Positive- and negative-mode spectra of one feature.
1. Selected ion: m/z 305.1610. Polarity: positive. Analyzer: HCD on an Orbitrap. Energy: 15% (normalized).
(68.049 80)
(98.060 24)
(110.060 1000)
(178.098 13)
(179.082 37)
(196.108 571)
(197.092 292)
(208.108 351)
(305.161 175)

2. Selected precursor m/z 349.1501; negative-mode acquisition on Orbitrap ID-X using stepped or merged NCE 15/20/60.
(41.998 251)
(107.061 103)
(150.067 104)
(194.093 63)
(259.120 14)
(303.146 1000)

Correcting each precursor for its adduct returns 304.1537 from 305.1610 as [M+H]+; 304.1519 from 349.1501 as [M+HCOO]-.
FORMULA	C15H20N4O3
FRAGMENTS	from the [M+H]+ precursor, 208.108 C10H14N3O2+; 196.108 C9H14N3O2+; 179.082 C9H11N2O2+; 110.060 C6H8NO+; 68.049 C4H6N+
SMILES	Cc1noc(C)c1CNC(=O)c1n[nH]c2c1CC(C)OC2C
